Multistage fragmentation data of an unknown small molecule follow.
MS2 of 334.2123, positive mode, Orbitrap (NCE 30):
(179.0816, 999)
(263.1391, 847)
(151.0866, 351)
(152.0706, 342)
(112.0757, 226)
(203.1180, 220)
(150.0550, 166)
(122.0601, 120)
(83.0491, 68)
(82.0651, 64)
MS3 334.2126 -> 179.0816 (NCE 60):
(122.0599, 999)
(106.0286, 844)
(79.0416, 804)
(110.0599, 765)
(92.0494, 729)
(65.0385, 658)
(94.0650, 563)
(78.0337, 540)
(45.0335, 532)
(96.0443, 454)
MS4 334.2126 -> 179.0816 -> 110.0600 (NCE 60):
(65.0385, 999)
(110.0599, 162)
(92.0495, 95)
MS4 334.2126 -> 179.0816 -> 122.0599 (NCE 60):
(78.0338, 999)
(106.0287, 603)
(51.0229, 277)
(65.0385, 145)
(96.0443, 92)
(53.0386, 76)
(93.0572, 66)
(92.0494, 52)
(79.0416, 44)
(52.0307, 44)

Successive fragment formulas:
C18H28N3O3+ -(C9H17NO)-> C9H11N2O2+ -(C3H3NO)-> C6H8NO+
C18H28N3O3+ -(C9H17NO)-> C9H11N2O2+ -(C2H3NO)-> C7H8NO+
Question: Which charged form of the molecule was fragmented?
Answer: [M+H]+
Question: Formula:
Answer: C18H27N3O3
Question: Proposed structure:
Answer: COC(=O)C(c1cccnc1)N1CCC(CO)(NCC2CC2)CC1
